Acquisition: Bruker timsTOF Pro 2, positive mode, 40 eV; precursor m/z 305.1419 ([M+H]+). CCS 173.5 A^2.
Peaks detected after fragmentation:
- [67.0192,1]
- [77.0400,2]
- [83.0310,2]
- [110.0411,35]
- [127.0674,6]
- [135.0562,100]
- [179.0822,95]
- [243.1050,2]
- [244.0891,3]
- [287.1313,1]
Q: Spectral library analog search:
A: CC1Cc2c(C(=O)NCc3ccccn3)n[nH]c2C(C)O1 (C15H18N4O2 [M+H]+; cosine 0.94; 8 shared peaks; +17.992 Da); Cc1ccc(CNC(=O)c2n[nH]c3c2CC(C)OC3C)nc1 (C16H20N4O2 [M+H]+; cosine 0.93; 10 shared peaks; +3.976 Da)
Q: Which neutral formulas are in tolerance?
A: C9H23Cl2FN6 (+0.3 ppm), C15H17FN4O2 (+3.5 ppm), C10H18ClFN8 (+6.3 ppm), C12H21FN4O2S (-7.6 ppm); 35 CHNOPSFCl formulas within 10 ppm
Q: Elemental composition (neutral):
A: C15H17FN4O2
Q: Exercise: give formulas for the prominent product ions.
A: 179.0822 C9H11N2O2+, 127.0674 C6H8FN2+, 110.0411 C6H5FN+
Q: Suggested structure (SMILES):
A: CC1Cc2c(C(=O)NCc3ccc(F)cn3)n[nH]c2C(C)O1
